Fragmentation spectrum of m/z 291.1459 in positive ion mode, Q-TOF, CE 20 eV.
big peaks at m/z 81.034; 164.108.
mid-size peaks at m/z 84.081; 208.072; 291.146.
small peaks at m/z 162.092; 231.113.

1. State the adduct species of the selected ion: [M+H]+
2. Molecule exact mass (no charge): 290.1379
3. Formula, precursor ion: C14H19N4O3+
4. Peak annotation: 164.108 C10H14NO+; 84.081 C5H10N+; 81.034 C5H5O+
5. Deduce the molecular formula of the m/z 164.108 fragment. C10H14NO+
6. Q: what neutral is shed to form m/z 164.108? C4H5N3O2
7. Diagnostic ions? 84.081 = tetrahydropyridinium (piperidine type)
8. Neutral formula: C14H18N4O3
9. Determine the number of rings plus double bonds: 8
10. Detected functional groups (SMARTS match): ester; methoxy; tertiary amine; piperidine; furan
11. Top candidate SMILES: COC(=O)c1cn(C2CCN(Cc3ccco3)CC2)nn1
